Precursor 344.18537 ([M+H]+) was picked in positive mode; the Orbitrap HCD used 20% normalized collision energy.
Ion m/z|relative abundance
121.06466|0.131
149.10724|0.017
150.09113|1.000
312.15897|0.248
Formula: C20H25NO4
Fragments: 312.15897 C19H22NO3+; 150.09113 C9H12NO+; 121.06466 C8H9O+
Smiles: c1cc(CCC(=O)NCC(OC)c2cccc(OC)c2)ccc1OC
